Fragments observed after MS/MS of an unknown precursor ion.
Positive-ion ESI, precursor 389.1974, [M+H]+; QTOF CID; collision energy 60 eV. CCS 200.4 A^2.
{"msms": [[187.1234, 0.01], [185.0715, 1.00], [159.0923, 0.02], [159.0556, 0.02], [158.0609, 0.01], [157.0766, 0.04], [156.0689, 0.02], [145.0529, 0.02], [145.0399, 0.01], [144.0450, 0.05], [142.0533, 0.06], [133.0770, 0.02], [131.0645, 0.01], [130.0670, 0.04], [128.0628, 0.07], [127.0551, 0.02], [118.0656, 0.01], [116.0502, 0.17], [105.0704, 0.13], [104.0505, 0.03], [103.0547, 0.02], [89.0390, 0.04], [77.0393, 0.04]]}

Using [M+H]+, the arithmetic 389.1974 - 1.0073 gives 388.1901 Da for M.
Elemental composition C23H24N4O2 (+0.5 ppm, RDBE 14), picked from 87 formulas within 10 ppm.
So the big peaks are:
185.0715 C11H9N2O+, loss of C12H16N2O
142.0533 C9H6N2+, loss of C14H19N2O2
128.0628 C10H8+, loss of C13H17N4O2
116.0502 C8H6N+, loss of C15H19N3O2
105.0704 C8H9+, loss of C15H16N4O2
It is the C23H24N4O2 compound drawn as Cc1nn(-c2ccccc2)cc1C(=O)NCc1ccccc1CN1CCCC1=O.
